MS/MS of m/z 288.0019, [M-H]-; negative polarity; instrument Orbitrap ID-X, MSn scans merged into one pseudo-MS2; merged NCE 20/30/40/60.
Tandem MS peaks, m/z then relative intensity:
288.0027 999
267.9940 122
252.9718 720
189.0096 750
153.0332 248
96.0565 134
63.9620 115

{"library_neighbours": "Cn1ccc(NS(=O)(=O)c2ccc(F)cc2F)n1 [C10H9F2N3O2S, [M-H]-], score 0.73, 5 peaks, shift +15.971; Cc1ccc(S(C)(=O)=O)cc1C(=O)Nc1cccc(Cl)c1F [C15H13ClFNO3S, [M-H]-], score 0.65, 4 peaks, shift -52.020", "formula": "C10H9ClFN3O2S", "smiles": "Cn1ccc(NS(=O)(=O)c2cccc(Cl)c2F)n1", "name": "3-chloro-2-fluoro-N-(1-methyl-1H-pyrazol-3-yl)benzene-1-sulfonamide"}
